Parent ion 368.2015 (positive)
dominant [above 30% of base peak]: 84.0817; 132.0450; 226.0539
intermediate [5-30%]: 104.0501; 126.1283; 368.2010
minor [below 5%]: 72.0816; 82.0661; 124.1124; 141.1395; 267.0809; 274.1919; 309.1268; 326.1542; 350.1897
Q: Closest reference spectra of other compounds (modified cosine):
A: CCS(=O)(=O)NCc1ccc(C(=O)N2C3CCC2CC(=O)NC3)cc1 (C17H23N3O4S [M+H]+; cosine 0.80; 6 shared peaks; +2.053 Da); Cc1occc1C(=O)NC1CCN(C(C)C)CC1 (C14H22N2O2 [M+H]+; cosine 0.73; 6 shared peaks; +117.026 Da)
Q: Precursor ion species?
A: [M+H]+
Q: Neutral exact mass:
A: 367.1930
Q: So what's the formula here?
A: C18H29N3O3S
Q: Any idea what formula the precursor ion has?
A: C18H30N3O3S+
Q: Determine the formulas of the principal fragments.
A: 226.0539 C10H12NO3S+, 132.0450 C8H6NO+, 84.0817 C5H10N+
Q: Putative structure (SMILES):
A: CCS(=O)(=O)NCc1ccc(C(=O)NC2CN(C(C)C)CC2C)cc1
Q: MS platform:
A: Bruker timsTOF Pro 2
Q: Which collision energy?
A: 40 eV
Q: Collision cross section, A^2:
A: 199.1
